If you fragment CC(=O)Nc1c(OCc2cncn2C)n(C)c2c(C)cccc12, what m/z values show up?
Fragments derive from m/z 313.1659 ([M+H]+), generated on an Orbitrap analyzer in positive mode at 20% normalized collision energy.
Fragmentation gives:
```
> 95.0603:8.8 "C5H7N2+"
> 96.0681:80.0 "C5H8N2+"
> 97.0759:9.6 "C5H9N2+"
> 175.0867:2.9 "C10H11N2O+"
> 177.1023:2.7 "C10H13N2O+"
> 218.1050:5.4 "C12H14N2O2+"
> 254.1287:30.6 "C15H16N3O+"
> 271.1554:2.3 "C15H19N4O+"
> 313.1656:100.0 "C17H21N4O2+"
```
